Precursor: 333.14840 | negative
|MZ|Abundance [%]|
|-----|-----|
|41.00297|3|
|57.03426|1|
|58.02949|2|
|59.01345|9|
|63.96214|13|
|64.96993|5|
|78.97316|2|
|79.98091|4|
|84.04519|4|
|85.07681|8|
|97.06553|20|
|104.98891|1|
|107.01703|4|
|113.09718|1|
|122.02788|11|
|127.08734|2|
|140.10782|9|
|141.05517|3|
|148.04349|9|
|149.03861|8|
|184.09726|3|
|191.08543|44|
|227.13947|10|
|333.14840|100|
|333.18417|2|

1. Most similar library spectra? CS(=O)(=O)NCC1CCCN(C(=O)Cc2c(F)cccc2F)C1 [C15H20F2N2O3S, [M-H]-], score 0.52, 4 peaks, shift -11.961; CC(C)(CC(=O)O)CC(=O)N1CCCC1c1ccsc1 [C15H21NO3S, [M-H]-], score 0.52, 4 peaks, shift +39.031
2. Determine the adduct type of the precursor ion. [M-H]-
3. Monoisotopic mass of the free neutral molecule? 334.1562
4. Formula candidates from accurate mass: C14H26N2O5S (-1.7 ppm), C10H20ClFN10 (+3.5 ppm), C20H21F3O (+3.7 ppm); 24 CHNOPSFCl formulas within 5 ppm
5. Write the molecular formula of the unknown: C14H26N2O5S
6. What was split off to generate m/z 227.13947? C3H6O2S
7. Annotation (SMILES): CCCS(=O)(=O)N1CCN(C(=O)CC(C)(C)CC(=O)O)CC1
8. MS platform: Orbitrap ID-X
9. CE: NCE 20/45/60 merged
